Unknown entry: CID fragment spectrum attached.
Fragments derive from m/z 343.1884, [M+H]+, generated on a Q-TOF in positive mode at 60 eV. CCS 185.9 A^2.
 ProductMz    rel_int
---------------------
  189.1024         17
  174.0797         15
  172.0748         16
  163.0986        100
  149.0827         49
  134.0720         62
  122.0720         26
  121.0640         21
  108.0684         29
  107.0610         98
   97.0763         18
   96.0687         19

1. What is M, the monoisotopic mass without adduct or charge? 342.1804
2. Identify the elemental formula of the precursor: C17H23N6O2+
3. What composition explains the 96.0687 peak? C5H8N2+
4. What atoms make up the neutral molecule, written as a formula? C17H22N6O2
5. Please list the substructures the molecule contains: imidazole, pyrazole, pyrimidine
6. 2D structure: C=CCn1c(=O)c2c(nc(-n3nc(C)cc3C)n2C(C)C)n(C)c1=O
